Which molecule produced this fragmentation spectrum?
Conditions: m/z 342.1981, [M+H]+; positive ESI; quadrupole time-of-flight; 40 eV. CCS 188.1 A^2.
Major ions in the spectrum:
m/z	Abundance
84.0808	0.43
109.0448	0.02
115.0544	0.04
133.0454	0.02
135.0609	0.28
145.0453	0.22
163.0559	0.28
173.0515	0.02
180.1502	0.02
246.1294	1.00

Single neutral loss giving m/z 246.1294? C5H8N2
Structurally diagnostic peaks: 109.0448 = fluorobenzyl
Chemical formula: C20H24FN3O
What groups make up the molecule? amide, benzene ring, pyrrolidine, pyrazole, aryl fluoride
Please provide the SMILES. Cc1cc(C)n(CC2CCCN2C(=O)C2CC2c2ccc(F)cc2)n1
Any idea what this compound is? 1-({1-[2-(4-fluorophenyl)cyclopropanecarbonyl]pyrrolidin-2-yl}methyl)-3,5-dimethyl-1H-pyrazole
